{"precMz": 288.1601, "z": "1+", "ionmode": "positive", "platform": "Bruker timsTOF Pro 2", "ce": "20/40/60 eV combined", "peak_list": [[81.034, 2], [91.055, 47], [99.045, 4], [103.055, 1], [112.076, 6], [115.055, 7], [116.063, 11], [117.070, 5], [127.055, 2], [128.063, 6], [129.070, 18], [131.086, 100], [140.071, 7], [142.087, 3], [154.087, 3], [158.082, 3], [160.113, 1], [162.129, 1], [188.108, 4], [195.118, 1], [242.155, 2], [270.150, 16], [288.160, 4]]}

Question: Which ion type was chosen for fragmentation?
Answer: [M+H]+
Question: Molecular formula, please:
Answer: C17H21NO3
Question: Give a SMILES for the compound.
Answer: CN(CC1CCc2ccccc21)C(=O)C1(C(=O)O)CCC1
